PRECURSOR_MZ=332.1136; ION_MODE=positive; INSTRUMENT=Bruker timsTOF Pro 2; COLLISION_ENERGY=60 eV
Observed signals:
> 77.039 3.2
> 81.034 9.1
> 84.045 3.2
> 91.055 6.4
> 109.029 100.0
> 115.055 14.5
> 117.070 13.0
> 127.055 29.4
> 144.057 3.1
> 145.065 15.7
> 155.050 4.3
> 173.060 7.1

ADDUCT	[M+H]+
FORMULA	C17H17NO6
NAME	4-[3-(phenoxymethyl)furan-2-carbonyl]morpholine-2-carboxylic acid
SMILES	O=C(O)C1CN(C(=O)c2occc2COc2ccccc2)CCO1
